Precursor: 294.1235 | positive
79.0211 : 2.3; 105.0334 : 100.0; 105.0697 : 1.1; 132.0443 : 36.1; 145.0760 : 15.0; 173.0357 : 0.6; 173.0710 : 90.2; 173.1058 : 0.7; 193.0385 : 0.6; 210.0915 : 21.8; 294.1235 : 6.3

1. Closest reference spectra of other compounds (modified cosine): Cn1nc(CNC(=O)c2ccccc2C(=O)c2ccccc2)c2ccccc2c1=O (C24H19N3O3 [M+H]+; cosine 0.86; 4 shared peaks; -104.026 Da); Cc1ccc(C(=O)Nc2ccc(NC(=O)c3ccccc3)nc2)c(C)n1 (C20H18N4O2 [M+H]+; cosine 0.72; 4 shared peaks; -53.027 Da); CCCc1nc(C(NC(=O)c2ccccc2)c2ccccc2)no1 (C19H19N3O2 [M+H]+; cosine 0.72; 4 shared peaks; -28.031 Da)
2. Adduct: [M+H]+
3. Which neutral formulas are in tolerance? C17H15N3O2 (-0.7 ppm), C12H16ClN7 (+2.2 ppm), C12H15F4N3O (+3.7 ppm); 15 CHNOPSFCl formulas within 5 ppm
4. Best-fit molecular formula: C17H15N3O2
5. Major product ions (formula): 210.0915 C14H12NO+, 173.0710 C10H9N2O+, 145.0760 C9H9N2+, 132.0443 C8H6NO+, 105.0334 C7H5O+
6. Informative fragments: 105.0334 = benzoyl
7. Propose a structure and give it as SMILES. Cc1noc(C(NC(=O)c2ccccc2)c2ccccc2)n1
8. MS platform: Orbitrap ID-X
9. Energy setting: NCE 15
